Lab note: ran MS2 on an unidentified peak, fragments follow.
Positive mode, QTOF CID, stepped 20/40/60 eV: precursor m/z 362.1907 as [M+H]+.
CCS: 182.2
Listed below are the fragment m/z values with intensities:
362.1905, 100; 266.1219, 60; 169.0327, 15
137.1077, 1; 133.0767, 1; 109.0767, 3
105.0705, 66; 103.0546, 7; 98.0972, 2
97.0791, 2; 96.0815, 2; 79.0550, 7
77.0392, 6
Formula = C19H27N3O2S
Smiles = Cc1ccc(S(=O)(=O)N2CCC(Cn3nc(C)cc3C)CC2)c(C)c1
